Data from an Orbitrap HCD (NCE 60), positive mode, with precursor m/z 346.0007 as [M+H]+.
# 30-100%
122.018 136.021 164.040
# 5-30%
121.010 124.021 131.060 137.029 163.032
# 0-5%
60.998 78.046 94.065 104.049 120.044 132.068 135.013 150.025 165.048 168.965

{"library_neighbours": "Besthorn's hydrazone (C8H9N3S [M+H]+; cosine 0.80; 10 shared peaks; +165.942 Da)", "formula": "C15H12BrN3S", "groups": "benzene ring, thiazole, aryl bromide", "smiles": "Cn1c(=NN=Cc2ccc(Br)cc2)sc2ccccc21"}
